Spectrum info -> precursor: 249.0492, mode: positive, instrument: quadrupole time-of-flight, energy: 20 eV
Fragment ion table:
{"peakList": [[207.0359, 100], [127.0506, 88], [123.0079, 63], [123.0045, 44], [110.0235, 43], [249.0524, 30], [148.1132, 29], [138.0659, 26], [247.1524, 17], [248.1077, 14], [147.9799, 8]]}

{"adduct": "[M+H-H2O]+", "formula": "C9H9F3N2O4", "smiles": "Cc1cc(C(=O)NC(CC(=O)O)C(F)(F)F)no1"}
